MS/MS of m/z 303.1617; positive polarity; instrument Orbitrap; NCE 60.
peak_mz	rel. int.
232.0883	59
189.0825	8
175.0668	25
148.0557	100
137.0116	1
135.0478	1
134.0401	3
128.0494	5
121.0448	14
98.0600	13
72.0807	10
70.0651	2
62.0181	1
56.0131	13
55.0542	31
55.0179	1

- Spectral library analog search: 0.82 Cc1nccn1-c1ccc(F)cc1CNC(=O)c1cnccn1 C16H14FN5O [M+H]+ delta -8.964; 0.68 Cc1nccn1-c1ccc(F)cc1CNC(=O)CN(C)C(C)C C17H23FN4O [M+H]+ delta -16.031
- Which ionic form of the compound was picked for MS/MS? [M+H]+
- Molecular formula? C16H19FN4O
- Product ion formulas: 232.0883 C12H11FN3O+, 189.0825 C11H10FN2+, 175.0668 C10H8FN2+, 98.0600 C5H8NO+, 72.0807 C4H10N+, 56.0131 C2H2NO+, 55.0542 C4H7+
- Which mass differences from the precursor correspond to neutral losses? C4H9N (pyrrolidine) to 232.0883
- Substructures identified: urea, benzene ring, pyrrolidine, imidazole, aryl fluoride
- Canonical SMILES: Cc1nccn1-c1ccc(F)cc1CNC(=O)N1CCCC1
